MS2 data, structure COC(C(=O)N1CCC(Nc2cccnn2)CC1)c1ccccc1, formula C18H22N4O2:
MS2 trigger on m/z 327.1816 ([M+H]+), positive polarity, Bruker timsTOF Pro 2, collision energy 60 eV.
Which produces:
|mz|Relative %|Ion|
|:-:|:-:|:-:|
|77.0401|14|C6H5+|
|81.0467|8|C4H5N2+|
|82.0665|24|C5H8N+|
|91.0555|100|C7H7+|
|96.0567|18|C4H6N3+|
|108.0569|36|C5H6N3+|
|118.0662|12|C8H8N+|
|120.0570|8|C6H6N3+|
|121.0657|24|C8H9O+|
|134.0724|37|C7H8N3+|
|148.0882|34|C8H10N3+|
|162.1039|21|C9H12N3+|
